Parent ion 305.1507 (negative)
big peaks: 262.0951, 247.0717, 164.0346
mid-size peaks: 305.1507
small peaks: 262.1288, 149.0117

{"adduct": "[M-H]-", "neutral_mass": "306.1580", "candidate_formulas": "C16H22N2O4 (+0.1 ppm), C17H18N6 (-4.3 ppm), C11H22F4N2O3 (+4.3 ppm); 11 CHNOPSFCl formulas within 5 ppm", "formula": "C16H22N2O4", "groups": "amide; lactam; methoxy; benzene ring", "smiles": "COc1cc(NC(=O)C2CCCC(=O)N2)ccc1OC(C)C", "instrument": "Orbitrap ID-X", "collision_energy": "NCE 30"}
